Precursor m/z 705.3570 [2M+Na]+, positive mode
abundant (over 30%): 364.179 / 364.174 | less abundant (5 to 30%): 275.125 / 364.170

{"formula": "C18H23N5O2", "precursor_ion": "C36H46N10NaO4+", "fragments": "364.174 C18H23N5NaO2+", "rdbe": "10", "instrument": "Bruker timsTOF Pro 2", "collision_energy": "40 eV", "ccs": "266.6"}
